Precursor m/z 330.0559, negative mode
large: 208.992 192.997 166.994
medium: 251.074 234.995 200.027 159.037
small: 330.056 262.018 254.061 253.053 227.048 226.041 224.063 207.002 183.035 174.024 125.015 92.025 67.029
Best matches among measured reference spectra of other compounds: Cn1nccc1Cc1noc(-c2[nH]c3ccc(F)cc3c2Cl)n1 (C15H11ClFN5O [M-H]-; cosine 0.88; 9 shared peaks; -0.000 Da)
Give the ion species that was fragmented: [M-H]-
Formula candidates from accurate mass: C15H11ClFN5O (-1.3 ppm), C9H12F3N3O7 (+1.3 ppm), C13H10FN7OS (-6.0 ppm), C11H6F5N7 (+8.1 ppm), C11H9N9O2S (+9.6 ppm); 75 CHNOPSFCl formulas within 10 ppm
Based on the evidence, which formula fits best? C15H11ClFN5O
Identify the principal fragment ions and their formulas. 166.994 C8H3ClFN-
Sum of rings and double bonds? 12
Structural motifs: benzene ring; indole; imidazole; aryl fluoride; aryl chloride
Resolved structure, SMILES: CC(c1noc(-c2[nH]c3ccc(F)cc3c2Cl)n1)n1ccnc1
Which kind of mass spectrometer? Bruker timsTOF Pro 2
CE: 40 eV
Collision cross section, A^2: 186.2
